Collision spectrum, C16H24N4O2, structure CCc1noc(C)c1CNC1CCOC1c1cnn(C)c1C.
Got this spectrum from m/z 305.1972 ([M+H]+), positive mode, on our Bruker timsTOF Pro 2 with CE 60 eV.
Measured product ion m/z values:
medium: 65.039	67.042	77.038	78.034	80.049	82.065	95.061	96.045	96.080	106.065	123.057	123.093	125.072	131.060 | large: 97.076	109.076
